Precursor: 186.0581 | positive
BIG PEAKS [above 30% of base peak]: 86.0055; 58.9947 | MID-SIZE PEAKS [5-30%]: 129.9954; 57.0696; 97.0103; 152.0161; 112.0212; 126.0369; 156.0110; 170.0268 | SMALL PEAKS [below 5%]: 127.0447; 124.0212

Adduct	[M+H]+
Neutral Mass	185.0510
Formula	C8H11NO2S
Fragments	170.0268 C7H8NO2S+, 156.0110 C6H6NO2S+, 152.0161 C7H6NOS+, 129.9954 C4H4NO2S+, 126.0369 C6H8NS+, 112.0212 C5H6NS+, 86.0055 C3H4NS+, 57.0696 C4H9+
Groups	carboxylic acid; thiazole
Smiles	CC(C)(C)c1ncsc1C(=O)O
Instrument	Orbitrap ID-X
Collision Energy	NCE 60
